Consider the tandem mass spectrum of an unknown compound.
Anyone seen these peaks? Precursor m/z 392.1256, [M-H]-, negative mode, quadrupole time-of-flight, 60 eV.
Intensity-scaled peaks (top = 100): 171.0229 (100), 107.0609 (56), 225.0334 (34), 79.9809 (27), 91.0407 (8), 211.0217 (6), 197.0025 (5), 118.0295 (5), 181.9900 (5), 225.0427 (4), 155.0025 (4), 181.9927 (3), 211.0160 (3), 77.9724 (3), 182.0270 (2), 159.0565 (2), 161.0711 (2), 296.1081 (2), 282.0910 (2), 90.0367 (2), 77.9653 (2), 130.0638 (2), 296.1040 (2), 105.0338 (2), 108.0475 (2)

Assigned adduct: [M-H]-. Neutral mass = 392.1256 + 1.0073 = 393.1329 Da.
Of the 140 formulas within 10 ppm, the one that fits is C16H22F3N3O3S (-1.3 ppm, RDBE 6).
Explained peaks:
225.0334 C9H9N2O3S-, loss of C7H12F3N
197.0025 C7H5N2O3S-, loss of C9H16F3N
181.9927 C7H4NO3S-, loss of C9H17F3N2
171.0229 C6H7N2O2S-, loss of C10H14F3NO
118.0295 C7H4NO-, loss of C9H17F3N2O2S
107.0609 C6H7N2-, loss of C10H14F3NO3S
79.9809 H2NO2S-, loss of C16H19F3N2O
The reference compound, FC(F)(F)C1CCN(CCC(=O)Nc2cccc(S(N)(=O)=O)c2)C1(C)C, has the formula C16H22F3N3O3S.
